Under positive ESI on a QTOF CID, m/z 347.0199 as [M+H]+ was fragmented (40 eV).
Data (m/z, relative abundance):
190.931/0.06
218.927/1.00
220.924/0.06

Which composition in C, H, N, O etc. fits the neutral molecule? C13H13BrF2N2O2. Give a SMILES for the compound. CC1CN(C(=O)c2cc(F)c(F)cc2Br)CC1C(N)=O.
